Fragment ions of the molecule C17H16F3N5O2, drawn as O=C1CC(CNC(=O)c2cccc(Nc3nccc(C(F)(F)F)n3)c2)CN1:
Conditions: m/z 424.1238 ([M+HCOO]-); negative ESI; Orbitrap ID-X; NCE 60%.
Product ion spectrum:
Strong [> 30 %]	82.029 [C4H4NO-],162.028 [C5H3F3N3-],238.059 [C11H7F3N3-]
Medium [5–30 %]	41.998 [CNO-],68.995 [CF3-],378.118 [C17H15F3N5O2-]
Weak [≤ 5 %]	44.998,65.014,117.045 [C7H5N2-],139.051 [C6H7N2O2-],257.104,281.065 [C12H8F3N4O-],293.065 [C13H8F3N4O-]
